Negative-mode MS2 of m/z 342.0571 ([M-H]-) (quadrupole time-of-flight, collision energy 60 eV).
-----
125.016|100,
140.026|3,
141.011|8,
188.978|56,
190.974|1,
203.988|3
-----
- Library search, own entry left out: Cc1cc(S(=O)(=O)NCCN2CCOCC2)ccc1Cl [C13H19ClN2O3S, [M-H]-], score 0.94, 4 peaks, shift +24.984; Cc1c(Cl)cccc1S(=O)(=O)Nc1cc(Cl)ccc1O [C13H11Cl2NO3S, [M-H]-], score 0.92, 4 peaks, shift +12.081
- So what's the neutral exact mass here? 343.0645
- Formula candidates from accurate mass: C13H11F6NO3 (+0.2 ppm), C15H18ClNO4S (-0.4 ppm), C9H16ClFN5O4P (+9.1 ppm); 100 CHNOPSFCl formulas within 10 ppm
- MolecularFormula: C15H18ClNO4S
- Precursor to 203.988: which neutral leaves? C8H10O2
- Degree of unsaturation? 7
- Contained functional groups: carboxylic acid, sulfonamide, benzene ring, pyrrolidine, aryl chloride
- Write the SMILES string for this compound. Cc1cc(S(=O)(=O)N2CC(C(=O)O)C(C3CC3)C2)ccc1Cl
